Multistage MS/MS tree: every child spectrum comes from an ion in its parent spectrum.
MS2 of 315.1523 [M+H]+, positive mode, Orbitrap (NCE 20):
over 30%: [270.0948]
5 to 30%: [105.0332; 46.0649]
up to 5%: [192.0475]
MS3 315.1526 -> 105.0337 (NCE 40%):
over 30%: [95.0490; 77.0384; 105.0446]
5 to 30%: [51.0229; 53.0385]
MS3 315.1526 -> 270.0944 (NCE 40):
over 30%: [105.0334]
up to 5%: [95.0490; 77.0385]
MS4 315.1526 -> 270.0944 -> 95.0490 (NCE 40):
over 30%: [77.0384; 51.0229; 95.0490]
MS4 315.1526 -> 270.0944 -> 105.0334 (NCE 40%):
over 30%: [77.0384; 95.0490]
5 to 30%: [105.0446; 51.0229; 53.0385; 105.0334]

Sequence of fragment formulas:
C18H23N2OS+ -(C11H18N2S)-> C7H5O+
C18H23N2OS+ -(C2H7N)-> C16H16NOS+ -(C9H11NS)-> C7H5O+
1. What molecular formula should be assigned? C18H22N2OS
2. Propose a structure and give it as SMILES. CN(C)Cc1sc2c(c1NC(=O)c1ccccc1)CCCC2
